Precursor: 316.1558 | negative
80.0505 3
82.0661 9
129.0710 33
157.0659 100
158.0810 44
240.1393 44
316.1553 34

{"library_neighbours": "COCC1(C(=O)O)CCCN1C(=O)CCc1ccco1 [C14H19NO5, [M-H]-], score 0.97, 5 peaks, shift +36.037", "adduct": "[M-H]-", "neutral_mass": "317.1627", "candidate_formulas": "C18H23NO4 (+1.2 ppm), C13H23F4NO3 (+5.3 ppm), C11H20FN7O3 (+6.0 ppm); 26 CHNOPSFCl formulas within 10 ppm", "formula": "C18H23NO4", "smiles": "OC(=O)C1(COC)CCCN1C(=O)CCC=Cc1ccccc1", "instrument": "Bruker timsTOF Pro 2", "collision_energy": "stepped 20/40/60 eV", "ccs": "180.6"}
